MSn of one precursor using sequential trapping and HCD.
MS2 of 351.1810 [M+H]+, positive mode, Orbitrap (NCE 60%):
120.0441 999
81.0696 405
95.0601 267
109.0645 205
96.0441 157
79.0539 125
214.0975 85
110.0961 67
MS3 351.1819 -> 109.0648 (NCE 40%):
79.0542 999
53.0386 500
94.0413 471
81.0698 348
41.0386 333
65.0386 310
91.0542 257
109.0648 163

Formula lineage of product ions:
C20H23N4O2+ -(C13H14N4O)-> C7H9O+
{"formula": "C20H22N4O2", "smiles": "O=C(Nc1cccnc1)c1ccc(NC(=O)C2CC23CCNCC3)cc1"}
